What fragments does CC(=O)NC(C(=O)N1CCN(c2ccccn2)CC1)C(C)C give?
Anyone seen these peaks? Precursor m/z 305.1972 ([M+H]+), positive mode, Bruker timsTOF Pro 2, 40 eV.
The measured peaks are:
72.081 41 C4H10N+
78.034 3 C5H4N+
95.061 3 C5H7N2+
114.092 13 C6H12NO+
121.077 100 C7H9N2+
147.092 7 C9H11N2+
164.119 29 C9H14N3+
Ion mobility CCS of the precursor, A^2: 167.3
